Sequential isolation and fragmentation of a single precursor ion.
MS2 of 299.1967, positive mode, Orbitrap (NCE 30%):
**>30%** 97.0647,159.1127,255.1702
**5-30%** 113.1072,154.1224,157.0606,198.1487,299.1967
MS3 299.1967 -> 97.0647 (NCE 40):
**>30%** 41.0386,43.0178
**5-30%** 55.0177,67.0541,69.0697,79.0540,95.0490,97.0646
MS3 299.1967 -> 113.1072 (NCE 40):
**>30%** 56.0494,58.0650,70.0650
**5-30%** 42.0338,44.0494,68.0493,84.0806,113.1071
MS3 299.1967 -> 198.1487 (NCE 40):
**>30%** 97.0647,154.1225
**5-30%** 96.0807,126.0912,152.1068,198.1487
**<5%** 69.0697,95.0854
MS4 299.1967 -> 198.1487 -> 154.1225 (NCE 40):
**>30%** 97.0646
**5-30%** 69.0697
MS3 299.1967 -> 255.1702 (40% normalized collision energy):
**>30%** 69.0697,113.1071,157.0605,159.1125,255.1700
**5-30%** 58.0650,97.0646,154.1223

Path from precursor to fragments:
C15H27N2O4+ -(C9H18N2O3)-> C6H9O+
C15H27N2O4+ -(C9H14O4)-> C6H13N2+
C15H27N2O4+ -(C4H7NO2)-> C11H20NO2+ -(C2H4O)-> C9H16NO+
C15H27N2O4+ -(C2H4O)-> C13H23N2O3+
Q: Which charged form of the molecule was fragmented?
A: [M+H]+
Q: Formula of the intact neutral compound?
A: C15H26N2O4
Q: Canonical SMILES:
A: CC1OC(C)C(C(=O)N2CCCN(CC(=O)O)CC2)C1C
